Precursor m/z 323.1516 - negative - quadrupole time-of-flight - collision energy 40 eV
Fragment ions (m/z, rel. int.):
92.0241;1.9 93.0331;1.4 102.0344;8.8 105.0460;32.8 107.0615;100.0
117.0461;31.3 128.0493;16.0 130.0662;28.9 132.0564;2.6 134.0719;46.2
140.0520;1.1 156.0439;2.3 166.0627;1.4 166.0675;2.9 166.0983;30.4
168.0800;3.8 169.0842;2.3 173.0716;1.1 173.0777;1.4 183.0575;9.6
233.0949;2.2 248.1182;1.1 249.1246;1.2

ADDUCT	[M-H]-
NEUTRAL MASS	324.1586
CANDIDATE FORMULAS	C18H20N4O2 (+0.8 ppm), C13H26FN2O4P (-7.9 ppm), C14H26ClFN2O3 (-8.4 ppm); 34 CHNOPSFCl formulas within 10 ppm
FORMULA	C18H20N4O2
FRAGMENTS	183.0575 C11H7N2O-, 166.0983 C8H12N3O-, 134.0719 C7H8N3-, 130.0662 C9H8N-, 128.0493 C9H6N-, 117.0461 C7H5N2-, 107.0615 C6H7N2-, 105.0460 C6H5N2-
NAME	4-{3-[(2S,4R)-2-(1H-imidazol-2-yl)-4-methoxypyrrolidin-1-yl]-3-oxopropyl}benzonitrile
SMILES	COC1CC(c2ncc[nH]2)N(C(=O)CCc2ccc(C#N)cc2)C1
